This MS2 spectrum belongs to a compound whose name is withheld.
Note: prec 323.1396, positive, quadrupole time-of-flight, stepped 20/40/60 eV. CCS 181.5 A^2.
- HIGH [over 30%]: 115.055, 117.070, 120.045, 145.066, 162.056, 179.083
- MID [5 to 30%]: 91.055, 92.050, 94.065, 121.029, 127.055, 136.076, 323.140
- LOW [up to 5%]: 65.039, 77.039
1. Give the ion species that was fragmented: [M+H]+
2. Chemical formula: C19H18N2O3
3. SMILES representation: N(CCc1cc2ccccc2o1)C(=O)c1ccc(NC(C)=O)cc1
